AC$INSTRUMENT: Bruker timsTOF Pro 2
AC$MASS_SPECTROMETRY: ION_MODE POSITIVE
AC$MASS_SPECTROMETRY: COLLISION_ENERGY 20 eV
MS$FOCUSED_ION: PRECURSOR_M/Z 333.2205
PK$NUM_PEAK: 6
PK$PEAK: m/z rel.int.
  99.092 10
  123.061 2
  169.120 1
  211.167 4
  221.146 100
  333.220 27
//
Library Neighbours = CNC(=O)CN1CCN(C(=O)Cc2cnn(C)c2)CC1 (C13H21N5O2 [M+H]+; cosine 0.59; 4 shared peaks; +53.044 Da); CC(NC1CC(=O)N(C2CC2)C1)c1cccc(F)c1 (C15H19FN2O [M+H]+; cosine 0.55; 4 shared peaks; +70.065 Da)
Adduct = [M+H]+
Formula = C17H25FN6
Smiles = CC(c1cccc(F)c1)N1CCN(Cc2nnnn2C(C)C)CC1
